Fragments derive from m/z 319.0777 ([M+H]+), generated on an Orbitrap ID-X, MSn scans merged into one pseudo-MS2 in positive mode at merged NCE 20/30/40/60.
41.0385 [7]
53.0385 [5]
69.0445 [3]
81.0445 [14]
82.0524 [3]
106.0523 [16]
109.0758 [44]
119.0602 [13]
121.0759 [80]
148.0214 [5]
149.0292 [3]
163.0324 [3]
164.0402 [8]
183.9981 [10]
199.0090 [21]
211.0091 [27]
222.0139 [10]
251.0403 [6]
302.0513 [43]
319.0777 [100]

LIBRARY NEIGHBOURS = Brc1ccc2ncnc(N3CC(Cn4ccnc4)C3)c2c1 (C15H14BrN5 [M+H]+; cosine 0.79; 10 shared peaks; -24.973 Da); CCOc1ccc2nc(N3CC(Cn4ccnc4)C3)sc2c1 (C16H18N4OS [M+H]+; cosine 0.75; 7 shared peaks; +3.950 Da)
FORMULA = C15H15ClN4S
PRECURSOR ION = C15H16ClN4S+
GROUPS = benzene ring, imidazole, thiazole, aryl chloride
SMILES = Cc1ccc(Cl)c2sc(N3CC(Cn4ccnc4)C3)nc12
